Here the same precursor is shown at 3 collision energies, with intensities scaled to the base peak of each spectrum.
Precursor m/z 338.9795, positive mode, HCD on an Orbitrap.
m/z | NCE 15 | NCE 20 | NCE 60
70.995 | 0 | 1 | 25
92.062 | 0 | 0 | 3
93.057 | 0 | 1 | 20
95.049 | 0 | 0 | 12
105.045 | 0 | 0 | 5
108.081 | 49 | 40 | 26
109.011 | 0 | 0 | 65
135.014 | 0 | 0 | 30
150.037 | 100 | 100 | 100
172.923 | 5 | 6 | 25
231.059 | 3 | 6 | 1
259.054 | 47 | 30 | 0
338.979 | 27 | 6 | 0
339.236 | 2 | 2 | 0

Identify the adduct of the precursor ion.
[M+H]+
Main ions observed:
259.054 C13H11N2O2S+; 172.923 C5H2BrO2+; 150.037 C8H8NS+; 135.014 C7H5NS+; 108.081 C7H10N+; 93.057 C6H7N+
What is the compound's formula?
C13H11BrN2O2S
Exam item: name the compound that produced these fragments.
N'-(5-bromo-2-furoyl)-N-methyl-N-phenylthiourea
Proposed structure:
CN(C(=S)NC(=O)c1ccc(Br)o1)c1ccccc1
